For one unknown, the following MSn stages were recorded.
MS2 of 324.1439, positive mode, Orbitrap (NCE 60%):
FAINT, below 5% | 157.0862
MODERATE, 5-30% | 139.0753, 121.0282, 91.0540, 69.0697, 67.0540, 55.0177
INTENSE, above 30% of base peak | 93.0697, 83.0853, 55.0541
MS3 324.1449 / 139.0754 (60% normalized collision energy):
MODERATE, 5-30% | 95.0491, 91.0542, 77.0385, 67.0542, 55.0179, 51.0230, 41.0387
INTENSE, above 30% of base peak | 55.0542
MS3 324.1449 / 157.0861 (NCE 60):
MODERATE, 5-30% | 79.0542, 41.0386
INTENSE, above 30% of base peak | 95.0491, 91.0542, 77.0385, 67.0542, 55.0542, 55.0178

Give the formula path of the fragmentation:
C16H22NO6+, minus C8H11NO4 gives C8H11O2+
C16H22NO6+, minus C8H9NO3 gives C8H13O3+
1. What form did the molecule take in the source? [M+H]+
2. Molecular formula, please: C16H21NO6
3. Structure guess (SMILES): COC(=O)c1ccc(OC(=O)CCCCCCC(=O)NO)cc1
4. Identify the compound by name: Remetinostat
